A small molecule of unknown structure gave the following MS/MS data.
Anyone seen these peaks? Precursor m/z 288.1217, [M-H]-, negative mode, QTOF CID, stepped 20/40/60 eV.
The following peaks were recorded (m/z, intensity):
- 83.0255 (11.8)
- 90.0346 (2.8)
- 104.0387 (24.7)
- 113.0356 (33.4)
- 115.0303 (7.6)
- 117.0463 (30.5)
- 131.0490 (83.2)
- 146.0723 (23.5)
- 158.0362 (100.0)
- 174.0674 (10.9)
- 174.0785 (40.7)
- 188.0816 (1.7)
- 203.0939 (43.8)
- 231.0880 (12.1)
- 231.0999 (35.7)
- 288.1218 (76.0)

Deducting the [M-H]- adduct from the precursor gives 288.1217 + 1.0073 = 289.1290 Da.
Exam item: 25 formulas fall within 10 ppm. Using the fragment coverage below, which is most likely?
C12H15N7O2 +0.9 ppm, 100%
C9H16FN7O3 -3.1 ppm, 63%
C7H15F4N7O +5.4 ppm, 91%
C10H14F3N7 +9.3 ppm, 93%
Checked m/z 113.0356 again - fits C4H5N2O2- under C12H15N7O2, nothing fits under C10H14F3N7.
The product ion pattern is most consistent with C12H15N7O2 (mass error +0.9 ppm, RDBE 9).
MS2 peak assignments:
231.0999 C10H11N6O-, loss of C2H3NO
174.0785 C8H8N5-, loss of C4H6N2O2
117.0463 C7H5N2-, loss of C5H9N5O2
113.0356 C4H5N2O2-, loss of C8H9N5
83.0255 C3H3N2O-, loss of C9H11N5O
Structural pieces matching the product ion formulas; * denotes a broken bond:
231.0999 *NCC(=O)Nc1cccc(-c2nnnn2C)c1
174.0785 *Nc1cccc(-c2nnnn2C)c1
113.0356 *C(=O)CNC(=O)CN
Structure: Cn1nnnc1-c1cccc(NC(=O)CNC(=O)CN)c1 (C12H15N7O2).
A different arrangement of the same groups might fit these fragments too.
